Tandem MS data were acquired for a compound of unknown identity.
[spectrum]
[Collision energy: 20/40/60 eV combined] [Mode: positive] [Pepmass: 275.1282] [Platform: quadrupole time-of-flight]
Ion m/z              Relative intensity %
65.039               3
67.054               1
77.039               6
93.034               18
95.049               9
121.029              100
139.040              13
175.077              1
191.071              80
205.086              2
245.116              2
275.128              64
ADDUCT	[M+H]+
FORMULA	C16H18O4
SMILES	C#CCCOC(=O)c1ccc(OC2CCOCC2)cc1
